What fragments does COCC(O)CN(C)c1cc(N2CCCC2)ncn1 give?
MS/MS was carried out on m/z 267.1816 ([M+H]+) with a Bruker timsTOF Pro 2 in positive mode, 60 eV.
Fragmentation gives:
79.030 181 C4H3N2+
81.046 292 C4H5N2+
93.045 120 C5H5N2+
121.077 482
135.067 568 C6H7N4+
163.102 220
175.099 198 C9H11N4+
177.114 999 C9H13N4+
191.130 149 C10H15N4+
203.130 160 C11H15N4+
Collision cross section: 163.6
